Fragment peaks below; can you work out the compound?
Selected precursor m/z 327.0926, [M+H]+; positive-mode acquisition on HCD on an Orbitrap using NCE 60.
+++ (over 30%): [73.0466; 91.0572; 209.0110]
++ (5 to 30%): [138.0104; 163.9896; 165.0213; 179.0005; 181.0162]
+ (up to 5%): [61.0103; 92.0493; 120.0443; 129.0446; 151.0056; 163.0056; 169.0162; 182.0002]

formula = C14H19ClN2O3Si
smiles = C[Si](C)(C)CCOCn1ccc2c(Cl)c(C(=O)O)cnc21
